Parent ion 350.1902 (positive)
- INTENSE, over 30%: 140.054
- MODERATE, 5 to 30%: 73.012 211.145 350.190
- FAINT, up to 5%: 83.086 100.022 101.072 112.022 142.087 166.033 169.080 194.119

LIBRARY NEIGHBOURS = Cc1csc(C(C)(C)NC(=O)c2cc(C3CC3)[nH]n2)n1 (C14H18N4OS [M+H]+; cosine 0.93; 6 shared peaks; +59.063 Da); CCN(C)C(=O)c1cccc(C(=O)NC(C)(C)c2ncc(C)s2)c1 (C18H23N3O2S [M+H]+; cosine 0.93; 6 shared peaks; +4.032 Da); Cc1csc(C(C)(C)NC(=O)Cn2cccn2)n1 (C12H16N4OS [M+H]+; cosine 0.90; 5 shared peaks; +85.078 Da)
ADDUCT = [M+H]+
CANDIDATE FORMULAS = C18H27N3O2S (+1.5 ppm), C15H26ClF2N5 (-4.5 ppm), C13H25F2N7S (-8.9 ppm); 38 CHNOPSFCl formulas within 10 ppm
FORMULA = C18H27N3O2S
FRAGMENTS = 211.145 C11H19N2O2+; 194.119 C11H16NO2+; 140.054 C7H10NS+; 100.022 C4H6NS+; 83.086 C6H11+
SMILES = Cc1cnc(C(C)(C)NC(=O)C2CN(C(=O)C3CCCCC3)C2)s1
INSTRUMENT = Bruker timsTOF Pro 2
COLLISION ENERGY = 20/40/60 eV combined
CCS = 182.5
